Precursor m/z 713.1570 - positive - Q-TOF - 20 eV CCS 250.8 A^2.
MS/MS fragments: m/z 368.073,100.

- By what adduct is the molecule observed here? [2M+Na]+
- What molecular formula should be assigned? C18H16FNO3S
